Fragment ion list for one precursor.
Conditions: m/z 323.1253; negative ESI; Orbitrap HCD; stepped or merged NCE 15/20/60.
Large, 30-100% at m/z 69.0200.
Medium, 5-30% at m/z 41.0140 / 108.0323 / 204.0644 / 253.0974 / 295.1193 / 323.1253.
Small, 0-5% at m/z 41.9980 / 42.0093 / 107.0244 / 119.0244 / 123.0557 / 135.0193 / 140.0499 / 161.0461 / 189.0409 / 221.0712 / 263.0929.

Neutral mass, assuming [M-H]-: 323.1253 + 1.0073 = 324.1326 Da.
The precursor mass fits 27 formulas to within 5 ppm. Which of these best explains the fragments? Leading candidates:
C11H16F4N6O +1.2 ppm, 69%
C16H16N6O2 -2.8 ppm, 100%
C8H18ClFN10O -3.7 ppm, 95%
C10H21ClN6O4 +4.0 ppm, 67%
C9H21N6O5P +4.5 ppm, 73%
Fragments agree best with C16H16N6O2, which has 12 rings plus double bonds and a -2.8 ppm error.
Main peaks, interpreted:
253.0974 C15H13N2O2-, loss of CH2N4
69.0200 CHN4-, loss of C15H14N2O2
Best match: c1(CC(C(=O)Nc2cccnc2OC)n2cnnn2)ccccc1 [C16H16N6O2]
